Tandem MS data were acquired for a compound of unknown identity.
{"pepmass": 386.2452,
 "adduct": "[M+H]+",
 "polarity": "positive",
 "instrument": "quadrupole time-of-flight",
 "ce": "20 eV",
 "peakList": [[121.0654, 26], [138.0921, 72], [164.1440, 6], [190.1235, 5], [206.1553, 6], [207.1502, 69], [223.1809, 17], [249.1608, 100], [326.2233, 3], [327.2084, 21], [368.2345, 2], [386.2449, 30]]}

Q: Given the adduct [M+H]+, what is the neutral mass? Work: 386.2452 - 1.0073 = 385.2379 Da.
How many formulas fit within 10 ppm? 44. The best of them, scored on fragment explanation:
C22H31N3O3 +3.6 ppm, 100%
C17H32ClN7O +5.8 ppm, 100%
C16H32N7O2P +6.3 ppm, 100%
Tie-break: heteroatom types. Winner C22H31N3O3 (+3.6 ppm, RDBE 9); runner-up C17H32ClN7O needs more element kinds.
Major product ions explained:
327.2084 C20H27N2O2+, loss of C2H5NO
249.1608 C14H21N2O2+, loss of C8H11NO
223.1809 C13H23N2O+, loss of C9H9NO2
207.1502 C12H19N2O+, loss of C10H13NO2
164.1440 C11H18N+, loss of C11H14N2O3
138.0921 C8H12NO+, loss of C14H20N2O2
121.0654 C8H9O+, loss of C14H23N3O2
Explained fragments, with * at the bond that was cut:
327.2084 *C1(CNC(=O)NCCc2ccc(O)cc2)C2CC3CC(C2)CC1C3
249.1608 *C(=O)NCC1(NC(C)=O)C2CC3CC(C2)CC1C3
223.1809 *NCC1(NC(C)=O)C2CC3CC(C2)CC1C3
138.0921 *NCCc1ccc(O)cc1
Structure: c1cc(O)ccc1CCNC(=O)NCC1(NC(C)=O)C2CC3CC(C2)CC1C3 (C22H31N3O3).
